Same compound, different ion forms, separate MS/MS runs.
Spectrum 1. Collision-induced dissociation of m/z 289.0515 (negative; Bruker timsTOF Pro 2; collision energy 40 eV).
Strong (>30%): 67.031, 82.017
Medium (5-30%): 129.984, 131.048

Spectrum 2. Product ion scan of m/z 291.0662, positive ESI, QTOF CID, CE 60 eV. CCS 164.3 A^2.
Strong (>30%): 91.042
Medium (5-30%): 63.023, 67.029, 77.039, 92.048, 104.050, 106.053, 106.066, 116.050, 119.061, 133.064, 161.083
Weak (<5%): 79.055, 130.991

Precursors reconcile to 290.0588 from 289.0515 as [M-H]-; 290.0589 from 291.0662 as [M+H]+.
Formula: C11H10N6O2S
Fragments: from the [M-H]- precursor, 67.031 C3H3N2-
Smiles: O=S(=O)(Nc1ncn(-c2ccccc2)n1)c1c[nH]cn1
